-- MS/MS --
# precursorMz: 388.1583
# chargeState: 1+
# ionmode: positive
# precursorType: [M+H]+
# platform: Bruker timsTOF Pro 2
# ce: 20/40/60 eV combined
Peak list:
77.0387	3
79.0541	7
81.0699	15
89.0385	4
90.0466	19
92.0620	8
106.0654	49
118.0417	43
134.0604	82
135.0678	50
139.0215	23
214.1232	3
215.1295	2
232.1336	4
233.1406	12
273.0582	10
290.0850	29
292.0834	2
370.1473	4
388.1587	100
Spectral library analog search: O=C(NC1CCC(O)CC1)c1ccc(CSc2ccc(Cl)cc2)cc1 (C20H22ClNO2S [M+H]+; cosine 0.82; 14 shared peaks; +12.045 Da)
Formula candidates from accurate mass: C21H25NO4S (+1.5 ppm), C13H30ClN5O2S2 (-5.0 ppm), C14H28ClFN3O4P (+5.2 ppm), C12H24F2N5O5P (+7.0 ppm); 92 CHNOPSFCl formulas within 10 ppm
Proposed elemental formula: C21H25NO4S
Main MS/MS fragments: 290.0850 C15H16NO3S+; 135.0678 C8H9NO+; 134.0604 C8H8NO+; 118.0417 C8H6O+; 106.0654 C7H8N+
What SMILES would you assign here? Cc1ccc(S(=O)(=O)Cc2ccc(C(=O)NC3CCC(O)CC3)cc2)cc1
Identity: N-(4-hydroxycyclohexyl)-4-[(4-methylbenzenesulfonyl)methyl]benzamide
